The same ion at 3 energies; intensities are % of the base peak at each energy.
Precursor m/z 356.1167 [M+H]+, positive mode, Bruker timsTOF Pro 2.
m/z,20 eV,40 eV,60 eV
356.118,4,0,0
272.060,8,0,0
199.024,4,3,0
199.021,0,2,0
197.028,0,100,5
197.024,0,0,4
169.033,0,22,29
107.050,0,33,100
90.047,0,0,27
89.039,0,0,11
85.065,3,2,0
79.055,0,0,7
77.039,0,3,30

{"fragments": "197.028 C9H9O3S+, 169.033 C8H9O2S+, 90.047 C7H6+, 89.039 C7H5+, 77.039 C6H5+", "formula": "C16H21NO6S", "smiles": "Cc1ccc(S(C)(=O)=O)cc1C(=O)N(CC(=O)O)C1CCOCC1"}
